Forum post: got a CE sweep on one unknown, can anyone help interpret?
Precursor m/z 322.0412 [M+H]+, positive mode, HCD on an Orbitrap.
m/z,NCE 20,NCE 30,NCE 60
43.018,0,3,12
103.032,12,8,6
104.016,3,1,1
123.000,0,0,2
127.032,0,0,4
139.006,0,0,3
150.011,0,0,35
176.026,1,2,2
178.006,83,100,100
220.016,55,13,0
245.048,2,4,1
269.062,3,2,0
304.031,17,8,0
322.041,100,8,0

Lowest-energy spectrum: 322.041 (C14H13ClN3O2S+) on top. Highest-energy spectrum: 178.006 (C9H5ClNO+) on top.
fragments: 304.031 C14H11ClN3OS+; 220.016 C11H7ClNO2+; 178.006 C9H5ClNO+; 150.011 C8H5ClN+; 103.032 C3H7N2S+
formula: C14H12ClN3O2S
smiles: Cc1onc(-c2ccccc2Cl)c1C(=O)NC1=NCCS1
name: 3-(2-chlorophenyl)-N-(4,5-dihydro-1,3-thiazol-2-yl)-5-methyl-1,2-oxazole-4-carboxamide
